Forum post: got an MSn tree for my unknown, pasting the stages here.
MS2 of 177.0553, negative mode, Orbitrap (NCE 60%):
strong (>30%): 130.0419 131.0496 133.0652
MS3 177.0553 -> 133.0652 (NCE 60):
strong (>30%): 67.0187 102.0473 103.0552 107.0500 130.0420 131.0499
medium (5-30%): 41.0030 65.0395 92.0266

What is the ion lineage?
C10H9O3- -(CO2)-> C9H9O-
Q: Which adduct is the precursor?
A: [M-H]-
Q: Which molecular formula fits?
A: C10H10O3
Q: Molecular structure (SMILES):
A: Cc1cccc2c1CC(C(=O)O)O2
